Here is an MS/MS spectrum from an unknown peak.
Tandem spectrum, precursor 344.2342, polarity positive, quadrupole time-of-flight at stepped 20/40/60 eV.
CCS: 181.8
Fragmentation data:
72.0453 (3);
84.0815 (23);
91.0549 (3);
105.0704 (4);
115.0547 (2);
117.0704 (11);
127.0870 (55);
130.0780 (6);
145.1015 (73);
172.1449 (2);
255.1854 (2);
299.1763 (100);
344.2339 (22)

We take [M+H]+, so the intact neutral weighs 344.2342 - 1.0073 = 343.2269 Da.
Accurate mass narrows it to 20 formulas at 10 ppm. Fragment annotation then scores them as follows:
C13H29N9S +0.8 ppm, 77%
C20H29N3O2 +2.8 ppm, 99%
C10H27F2N9O2 +3.9 ppm, 70%
Checked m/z 255.1854 again - fits C17H23N2+ under C20H29N3O2, nothing fits under C13H29N9S.
best_formula=C20H29N3O2 ppm_error=+2.8 rdbe=8
Explained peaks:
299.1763 C18H23N2O2+, loss of dimethylamine or ethylamine (C2H7N)
145.1015 C11H13+, loss of C9H17N3O2
127.0870 C6H11N2O+, loss of C14H19NO
117.0704 C9H9+, loss of C11H21N3O2
84.0815 C5H10N+, loss of C15H20N2O2; tetrahydropyridinium (piperidine type)
Product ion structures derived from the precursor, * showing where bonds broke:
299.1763 *C(=O)NC1CCCN(C(=O)Cc2ccc3c(c2)CCCC3)C1
145.1015 *Cc1ccc2c(c1)CCCC2
84.0815 *C1CCCN(*)C1
Assigned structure C1CCN(C(=O)Cc2ccc3c(c2)CCCC3)CC1NC(=O)N(C)C; molecular formula C20H29N3O2.
